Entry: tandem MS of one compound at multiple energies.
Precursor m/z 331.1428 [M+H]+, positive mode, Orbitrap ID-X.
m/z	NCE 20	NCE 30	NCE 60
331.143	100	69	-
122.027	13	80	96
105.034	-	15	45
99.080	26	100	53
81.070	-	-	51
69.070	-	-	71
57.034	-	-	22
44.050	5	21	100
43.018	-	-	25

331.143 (C13H23N4O4S+) is most intense at low collision energy but is overtaken by 44.050 (C2H6N+) at high collision energy.
Question: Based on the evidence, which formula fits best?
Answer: C13H22N4O4S
Question: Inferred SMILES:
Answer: CN(CC(=O)Nc1cnn(CC2CCOCC2)c1)S(C)(=O)=O
